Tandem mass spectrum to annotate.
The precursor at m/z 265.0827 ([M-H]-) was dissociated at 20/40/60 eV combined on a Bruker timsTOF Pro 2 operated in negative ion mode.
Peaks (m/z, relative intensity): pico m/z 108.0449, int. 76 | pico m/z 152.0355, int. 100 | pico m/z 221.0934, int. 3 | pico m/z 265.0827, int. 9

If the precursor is [M-H]-, then M = 265.0827 + 1.0073 = 266.0900 Da.
26 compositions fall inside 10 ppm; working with C12H14N2O5 (-1.1 ppm; RDBE 7).
With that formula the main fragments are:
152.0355 C7H6NO3-, loss of C5H7NO2
108.0449 C6H6NO-, loss of C6H7NO4
Explained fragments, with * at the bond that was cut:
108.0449 *c1coc(C2CC2)n1
The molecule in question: 4-(2-cyclopropyl-1,3-oxazole-4-carbonyl)morpholine-3-carboxylic acid (C12H14N2O5), SMILES O=C(O)C1COCCN1C(=O)c1coc(C2CC2)n1.
